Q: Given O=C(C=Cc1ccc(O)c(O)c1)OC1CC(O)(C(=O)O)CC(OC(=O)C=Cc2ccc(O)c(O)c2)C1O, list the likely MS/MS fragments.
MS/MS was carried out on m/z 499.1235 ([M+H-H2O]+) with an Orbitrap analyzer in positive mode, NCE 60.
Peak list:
(89.0383, 7) (95.0491, 4) (117.0332, 10) (135.0439, 28) (145.0282, 25) (163.0389, 100)
